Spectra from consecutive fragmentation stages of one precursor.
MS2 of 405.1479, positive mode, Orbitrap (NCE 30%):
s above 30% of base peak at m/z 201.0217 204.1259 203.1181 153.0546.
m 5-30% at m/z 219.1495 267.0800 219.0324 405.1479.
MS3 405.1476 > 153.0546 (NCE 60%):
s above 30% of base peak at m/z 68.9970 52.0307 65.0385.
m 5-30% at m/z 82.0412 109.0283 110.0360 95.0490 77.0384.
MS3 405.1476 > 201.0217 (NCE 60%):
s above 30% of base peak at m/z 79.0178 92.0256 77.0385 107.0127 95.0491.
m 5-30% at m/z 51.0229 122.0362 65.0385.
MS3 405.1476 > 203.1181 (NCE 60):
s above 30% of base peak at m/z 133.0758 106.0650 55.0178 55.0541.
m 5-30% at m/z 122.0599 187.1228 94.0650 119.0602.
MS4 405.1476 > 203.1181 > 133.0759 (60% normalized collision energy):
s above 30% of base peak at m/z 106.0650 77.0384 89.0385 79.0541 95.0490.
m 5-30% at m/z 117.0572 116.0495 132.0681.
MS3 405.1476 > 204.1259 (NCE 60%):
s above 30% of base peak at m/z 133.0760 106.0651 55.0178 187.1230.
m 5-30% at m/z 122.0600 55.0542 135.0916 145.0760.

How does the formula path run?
C20H25N2O5S+ -(C12H16N2O)-> C8H9O4S+
C20H25N2O5S+ -(C8H10O4S)-> C12H15N2O+ -(C4H6O)-> C8H9N2+
C20H25N2O5S+ -(C8H9O4S)-> C12H16N2O+
Q: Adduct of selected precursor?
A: [M+H]+
Q: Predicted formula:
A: C20H24N2O5S
Q: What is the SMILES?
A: COc1ccc(S(=O)(=O)Nc2ccc(C)c(N3CCCCC3=O)c2)c(OC)c1
